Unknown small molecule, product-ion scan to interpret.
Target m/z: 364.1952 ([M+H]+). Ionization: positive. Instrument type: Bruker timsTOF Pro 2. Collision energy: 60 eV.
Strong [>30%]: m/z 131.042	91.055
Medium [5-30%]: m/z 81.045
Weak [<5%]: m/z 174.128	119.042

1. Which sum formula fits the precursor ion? C18H24F2N5O+
2. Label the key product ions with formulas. 131.042 C5H5F2N2+, 91.055 C7H7+, 81.045 C4H5N2+
3. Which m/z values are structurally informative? 91.055 = benzyl/tropylium
4. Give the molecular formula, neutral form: C18H23F2N5O
5. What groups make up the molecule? tertiary amine, urea, benzene ring, piperidine, imidazole
6. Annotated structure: O=C(NCc1nccn1C(F)F)NC1CCCN(Cc2ccccc2)C1
